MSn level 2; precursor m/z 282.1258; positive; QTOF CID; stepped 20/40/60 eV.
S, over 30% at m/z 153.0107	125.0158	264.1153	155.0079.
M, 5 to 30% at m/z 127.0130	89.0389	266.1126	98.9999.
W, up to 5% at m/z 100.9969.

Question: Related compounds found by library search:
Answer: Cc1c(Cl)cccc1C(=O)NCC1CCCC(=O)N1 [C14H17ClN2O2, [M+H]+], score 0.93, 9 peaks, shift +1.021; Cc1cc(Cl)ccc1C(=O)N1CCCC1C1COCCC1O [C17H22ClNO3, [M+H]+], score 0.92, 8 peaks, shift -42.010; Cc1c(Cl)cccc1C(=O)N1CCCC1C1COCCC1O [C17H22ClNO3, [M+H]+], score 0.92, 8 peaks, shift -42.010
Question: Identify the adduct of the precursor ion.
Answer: [M+H]+
Question: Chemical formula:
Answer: C15H20ClNO2
Question: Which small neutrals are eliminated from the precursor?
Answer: H2O (water) to 264.1153
Question: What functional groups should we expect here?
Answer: amide, alcohol, benzene ring, pyrrolidine, aryl chloride
Question: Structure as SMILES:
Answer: Cc1cc(Cl)cc(C(=O)N2CCCC2C(C)(C)O)c1
